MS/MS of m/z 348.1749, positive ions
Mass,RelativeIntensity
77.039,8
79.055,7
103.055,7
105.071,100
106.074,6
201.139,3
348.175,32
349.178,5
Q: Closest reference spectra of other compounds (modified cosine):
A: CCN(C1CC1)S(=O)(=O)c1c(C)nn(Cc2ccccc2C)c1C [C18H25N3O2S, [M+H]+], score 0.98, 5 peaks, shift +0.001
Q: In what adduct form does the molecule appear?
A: [M+H]+
Q: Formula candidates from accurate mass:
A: C15H23F6NO (-2.2 ppm), C16H30NO3PS (-2.2 ppm), C18H25N3O2S (+2.5 ppm), C12H28Cl2FN5O (+6.1 ppm); 50 CHNOPSFCl formulas within 10 ppm
Q: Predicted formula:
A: C18H25N3O2S
Q: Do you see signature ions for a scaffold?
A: 77.039 = phenyl
Q: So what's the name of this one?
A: N-cyclopropyl-N-ethyl-3,5-dimethyl-1-[(3-methylphenyl)methyl]-1H-pyrazole-4-sulfonamide
Q: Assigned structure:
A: CCN(C1CC1)S(=O)(=O)c1c(C)nn(Cc2cccc(C)c2)c1C
Q: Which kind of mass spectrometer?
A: Bruker timsTOF Pro 2
Q: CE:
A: 20/40/60 eV combined
Q: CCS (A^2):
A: 182.7
